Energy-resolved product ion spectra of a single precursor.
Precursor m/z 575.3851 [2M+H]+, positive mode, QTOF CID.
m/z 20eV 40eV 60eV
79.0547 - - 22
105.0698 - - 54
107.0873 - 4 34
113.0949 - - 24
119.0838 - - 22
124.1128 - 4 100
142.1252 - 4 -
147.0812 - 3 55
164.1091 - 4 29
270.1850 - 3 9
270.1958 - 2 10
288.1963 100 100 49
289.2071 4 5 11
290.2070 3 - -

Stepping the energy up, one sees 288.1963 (C18H26NO2+) lose its lead to 124.1128 (C8H14N+).
{"fragments": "288.1963 C18H26NO2+, 164.1091 C10H14NO+, 147.0812 C10H11O+, 124.1128 C8H14N+, 113.0949 C7H13O+, 107.0873 C8H11+, 105.0698 C8H9+, 79.0547 C6H7+", "formula": "C18H25NO2", "smiles": "Cc1ccc(CCC(=O)N2CCC(O)C23CCCC3)cc1"}
